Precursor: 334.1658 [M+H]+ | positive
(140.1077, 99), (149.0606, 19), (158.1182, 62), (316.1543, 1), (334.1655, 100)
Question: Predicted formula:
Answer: C18H23NO5
Question: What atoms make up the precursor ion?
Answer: C18H24NO5+
Question: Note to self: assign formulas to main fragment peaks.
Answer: 158.1182 C8H16NO2+, 149.0606 C9H9O2+, 140.1077 C8H14NO+
Question: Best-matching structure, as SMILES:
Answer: C(C(=O)N1CCCCC1CCC(=O)O)c1ccc2c(c1)OCCO2
Question: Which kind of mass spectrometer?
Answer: Bruker timsTOF Pro 2
Question: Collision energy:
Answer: 20 eV
Question: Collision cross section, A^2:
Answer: 178.3
